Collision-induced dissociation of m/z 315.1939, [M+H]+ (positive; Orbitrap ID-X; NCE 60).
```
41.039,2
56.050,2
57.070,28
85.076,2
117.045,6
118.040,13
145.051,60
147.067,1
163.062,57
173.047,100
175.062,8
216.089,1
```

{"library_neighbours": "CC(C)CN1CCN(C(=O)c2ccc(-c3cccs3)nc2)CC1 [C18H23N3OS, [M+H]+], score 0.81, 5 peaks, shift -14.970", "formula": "C16H22N6O", "diagnostic_ions": "57.070 = butyl cation", "smiles": "c1(C(=O)N2CCN(C(C)(C)C)CC2)ccc(-c2nc[nH]n2)nc1"}
